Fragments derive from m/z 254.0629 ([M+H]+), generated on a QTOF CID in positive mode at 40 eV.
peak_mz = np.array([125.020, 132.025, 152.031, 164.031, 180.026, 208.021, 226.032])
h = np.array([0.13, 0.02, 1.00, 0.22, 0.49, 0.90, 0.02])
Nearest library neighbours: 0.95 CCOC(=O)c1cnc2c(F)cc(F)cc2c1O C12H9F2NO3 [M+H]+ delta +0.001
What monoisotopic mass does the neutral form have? 253.0550
What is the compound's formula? C12H9F2NO3
Functional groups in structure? ester; benzene ring; pyridine; aryl fluoride
Q: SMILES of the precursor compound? c1nc2c(F)c(F)ccc2c(O)c1C(=O)OCC
